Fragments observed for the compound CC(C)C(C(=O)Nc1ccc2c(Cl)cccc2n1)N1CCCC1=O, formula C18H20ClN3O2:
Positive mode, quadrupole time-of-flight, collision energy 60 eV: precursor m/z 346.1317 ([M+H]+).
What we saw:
69.0341 / 153 | 70.0658 / 43 | 72.0815 / 156 | 84.0813 / 22 | 86.0606 / 654 | 98.0605 / 300 | 112.1128 / 77 | 140.1074 / 999 | 162.0106 / 189 | 179.0375 / 95
229.0530 / 22 | 244.0639 / 20
